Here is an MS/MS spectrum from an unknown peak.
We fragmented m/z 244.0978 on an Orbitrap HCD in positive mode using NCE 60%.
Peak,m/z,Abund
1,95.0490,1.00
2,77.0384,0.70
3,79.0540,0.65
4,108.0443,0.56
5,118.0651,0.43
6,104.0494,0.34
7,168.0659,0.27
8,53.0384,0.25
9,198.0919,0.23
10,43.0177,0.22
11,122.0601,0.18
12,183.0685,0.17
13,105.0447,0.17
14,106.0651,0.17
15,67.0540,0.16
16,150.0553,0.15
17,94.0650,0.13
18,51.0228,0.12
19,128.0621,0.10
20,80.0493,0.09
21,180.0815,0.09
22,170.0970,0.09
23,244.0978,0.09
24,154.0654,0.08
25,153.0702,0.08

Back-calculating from [M+H]+, 244.0978 - 1.0073 yields a neutral mass of 243.0905 Da.
Tolerance 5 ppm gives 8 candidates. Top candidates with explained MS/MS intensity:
C11H14FNO4 -0.7 ppm, 89%
C7H13N7OS +1.2 ppm, 80%
C6H15ClFN5O2 +2.9 ppm, 33%
C14H13NO3 +4.0 ppm, 97%
C12H15F2NS +4.9 ppm, 53%
Taking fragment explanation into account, C14H13NO3 ranks highest (+4.0 ppm; RDBE 9).
Explaining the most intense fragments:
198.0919 C13H12NO+, loss of formic acid (or H2O + CO) (CH2O2)
183.0685 C12H9NO+, loss of C2H5O2
168.0659 C8H10NO3+, loss of C6H4
122.0601 C7H8NO+, loss of C7H6O2
108.0443 C6H6NO+, loss of C8H8O2
106.0651 C7H8N+, loss of C7H6O3
104.0494 C7H6N+, loss of C7H8O3
79.0540 C6H7+, loss of C8H7NO3
77.0384 C6H5+, loss of C8H9NO3; phenyl
Spectrum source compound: Cc1cc(=O)n(-c2ccccc2)c(C)c1C(=O)O, C14H13NO3.
